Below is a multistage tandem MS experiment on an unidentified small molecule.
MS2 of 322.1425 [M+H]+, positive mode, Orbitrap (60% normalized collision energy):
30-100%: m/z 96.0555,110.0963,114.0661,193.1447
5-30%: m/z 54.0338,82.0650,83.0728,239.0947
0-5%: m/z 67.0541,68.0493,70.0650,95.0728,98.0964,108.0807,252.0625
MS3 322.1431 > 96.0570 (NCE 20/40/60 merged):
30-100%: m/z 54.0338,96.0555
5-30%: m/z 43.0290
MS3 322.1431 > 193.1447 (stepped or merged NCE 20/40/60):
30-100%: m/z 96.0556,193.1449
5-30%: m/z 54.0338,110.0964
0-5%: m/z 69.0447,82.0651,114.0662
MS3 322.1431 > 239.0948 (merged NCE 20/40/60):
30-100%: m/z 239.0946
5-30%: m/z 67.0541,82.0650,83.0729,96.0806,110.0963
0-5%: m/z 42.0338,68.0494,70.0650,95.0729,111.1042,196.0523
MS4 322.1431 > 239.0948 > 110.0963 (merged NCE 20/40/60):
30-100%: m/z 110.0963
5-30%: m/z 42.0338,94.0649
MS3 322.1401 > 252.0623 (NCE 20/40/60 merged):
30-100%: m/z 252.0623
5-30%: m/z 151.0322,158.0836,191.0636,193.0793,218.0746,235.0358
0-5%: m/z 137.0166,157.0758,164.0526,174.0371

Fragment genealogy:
C15H21ClN5O+ -(C9H13ClN5)-> C6H8O+
C15H21ClN5O+ -(C5H4ClNO)-> C10H17N4+
C15H21ClN5O+ -(C3H5N3)-> C12H16ClN2O+ -(C5H4ClNO)-> C7H12N+
Formula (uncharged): C15H20ClN5O. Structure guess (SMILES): Cn1ncnc1CN1CCC(COc2ccncc2Cl)CC1.
